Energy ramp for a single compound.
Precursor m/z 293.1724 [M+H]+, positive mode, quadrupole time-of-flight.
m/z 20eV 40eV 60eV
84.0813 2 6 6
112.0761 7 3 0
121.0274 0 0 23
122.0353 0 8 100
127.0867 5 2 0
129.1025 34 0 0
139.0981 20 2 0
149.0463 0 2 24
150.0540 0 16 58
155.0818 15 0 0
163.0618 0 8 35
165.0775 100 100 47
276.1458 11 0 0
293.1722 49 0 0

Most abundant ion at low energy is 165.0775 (C7H9N4O+); at high energy it is 122.0353 (C5H4N3O+).
{"formula": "C13H20N6O2", "smiles": "CN(C)c1ncc(NC(=O)N2CCCC(C(N)=O)C2)cn1"}
